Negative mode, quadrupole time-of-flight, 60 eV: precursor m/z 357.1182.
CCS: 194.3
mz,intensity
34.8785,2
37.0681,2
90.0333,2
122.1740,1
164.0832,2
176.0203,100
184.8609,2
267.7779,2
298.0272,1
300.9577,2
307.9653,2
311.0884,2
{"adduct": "[M-H]-", "neutral_mass": "358.1253", "formula": "C15H17F3N4O3", "fragments": "176.0203 C6H3F3N2O-", "name": "3-(1-cyclopropyl-5-oxopyrrolidin-3-yl)-1-[4-methoxy-6-(trifluoromethyl)pyridin-3-yl]urea", "smiles": "COc1cc(C(F)(F)F)ncc1NC(=O)NC1CC(=O)N(C2CC2)C1"}
